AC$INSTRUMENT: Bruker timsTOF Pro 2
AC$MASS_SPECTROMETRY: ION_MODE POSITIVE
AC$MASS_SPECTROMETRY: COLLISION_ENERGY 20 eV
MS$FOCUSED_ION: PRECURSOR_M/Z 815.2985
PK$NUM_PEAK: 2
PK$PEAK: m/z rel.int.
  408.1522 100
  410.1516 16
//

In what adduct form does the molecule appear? [2M+H]+. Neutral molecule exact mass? 407.1450. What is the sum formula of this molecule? C18H25N5O2S2.
